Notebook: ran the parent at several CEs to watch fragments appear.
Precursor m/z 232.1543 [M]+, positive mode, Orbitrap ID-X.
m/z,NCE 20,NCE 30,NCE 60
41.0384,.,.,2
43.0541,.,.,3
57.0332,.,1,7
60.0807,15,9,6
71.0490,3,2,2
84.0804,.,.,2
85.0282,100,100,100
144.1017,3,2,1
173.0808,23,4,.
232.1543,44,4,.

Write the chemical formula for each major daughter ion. 173.0808 C8H13O4+; 85.0282 C4H5O2+; 60.0807 C3H10N+
Which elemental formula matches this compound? C11H22NO4+
Biosynthetic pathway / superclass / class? Fatty acids > Fatty esters
Compound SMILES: CCCC(=O)OC(CC(=O)O)C[N+](C)(C)C
Which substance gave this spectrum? O-Butanoylcarnitine
